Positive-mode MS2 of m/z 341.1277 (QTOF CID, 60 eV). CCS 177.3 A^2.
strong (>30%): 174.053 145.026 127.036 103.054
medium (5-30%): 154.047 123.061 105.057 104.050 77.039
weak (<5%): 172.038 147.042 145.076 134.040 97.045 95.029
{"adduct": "[M+H]+", "neutral_mass": "340.1199", "precursor_ion": "C17H17F4N2O+", "fragments": "145.026 C7H4F3+; 127.036 C7H5F2+; 103.054 C8H7+", "diagnostic_ions": "77.039 = phenyl", "formula": "C17H16F4N2O", "groups": "amide; aniline nitrogen; benzene ring; trifluoromethyl; aryl fluoride", "smiles": "O=C(CNc1ccc(C(F)(F)F)cc1)NCCc1ccc(F)cc1"}
